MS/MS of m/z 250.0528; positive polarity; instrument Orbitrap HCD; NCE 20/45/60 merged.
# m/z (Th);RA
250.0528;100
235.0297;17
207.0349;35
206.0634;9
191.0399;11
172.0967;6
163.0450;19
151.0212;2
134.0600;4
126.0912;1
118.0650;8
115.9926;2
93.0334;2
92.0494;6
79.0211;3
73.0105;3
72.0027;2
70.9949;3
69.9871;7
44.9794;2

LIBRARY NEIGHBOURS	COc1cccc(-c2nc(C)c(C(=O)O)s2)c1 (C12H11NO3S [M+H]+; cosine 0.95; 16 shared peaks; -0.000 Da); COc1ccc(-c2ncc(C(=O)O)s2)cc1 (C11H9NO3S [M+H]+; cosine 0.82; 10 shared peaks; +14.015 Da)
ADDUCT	[M+H]+
NEUTRAL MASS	249.0460
CANDIDATE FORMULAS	C12H11NO3S (-1.8 ppm), C7H11F4NO2S (+3.5 ppm), C5H14ClFN3O3P (+4.0 ppm); 11 CHNOPSFCl formulas within 5 ppm
FORMULA	C12H11NO3S
FRAGMENTS	235.0297 C11H9NO3S+, 207.0349 C10H9NO2S+, 206.0634 C11H12NOS+, 191.0399 C10H9NOS+, 163.0450 C9H9NS+
RDBE	8
SMILES	COc1ccc(-c2nc(C)c(C(=O)O)s2)cc1
